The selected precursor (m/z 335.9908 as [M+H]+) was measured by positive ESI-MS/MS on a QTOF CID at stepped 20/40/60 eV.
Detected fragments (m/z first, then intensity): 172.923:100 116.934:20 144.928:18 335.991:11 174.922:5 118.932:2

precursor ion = C11H15BrNO4S+
formula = C11H14BrNO4S
smiles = CC1CCN(C(=O)c2coc(Br)c2)CCS1(=O)=O
